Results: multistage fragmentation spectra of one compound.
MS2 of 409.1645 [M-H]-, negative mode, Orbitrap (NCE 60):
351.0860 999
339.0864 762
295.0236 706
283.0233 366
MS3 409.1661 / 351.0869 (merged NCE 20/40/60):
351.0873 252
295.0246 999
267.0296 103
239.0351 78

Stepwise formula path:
C24H25O6-, minus C4H10 gives C20H15O6-
FORMULA	C24H26O6
SMILES	COc1c(O)cc2oc3cc4c(c(O)c3c(=O)c2c1CC=C(C)C)CCC(C)(C)O4
NAME	3-isomangostin
MAIN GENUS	Garcinia
